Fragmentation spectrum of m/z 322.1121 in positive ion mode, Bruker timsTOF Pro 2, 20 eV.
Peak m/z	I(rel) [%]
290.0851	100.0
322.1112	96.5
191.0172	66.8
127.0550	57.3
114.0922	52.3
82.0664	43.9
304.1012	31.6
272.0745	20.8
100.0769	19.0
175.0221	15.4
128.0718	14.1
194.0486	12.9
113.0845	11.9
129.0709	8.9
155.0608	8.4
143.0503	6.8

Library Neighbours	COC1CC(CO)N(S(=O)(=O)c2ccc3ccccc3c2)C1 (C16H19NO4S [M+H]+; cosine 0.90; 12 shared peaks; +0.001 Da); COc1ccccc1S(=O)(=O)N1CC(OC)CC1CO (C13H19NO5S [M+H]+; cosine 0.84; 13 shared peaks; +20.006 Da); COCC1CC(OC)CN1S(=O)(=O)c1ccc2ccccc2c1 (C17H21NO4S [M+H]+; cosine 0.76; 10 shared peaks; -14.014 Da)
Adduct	[M+H]+
Neutral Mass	321.1035
Formula	C16H19NO4S
Rdbe	8
Smiles	COC1CC(CO)N(S(=O)(=O)c2cccc3ccccc23)C1
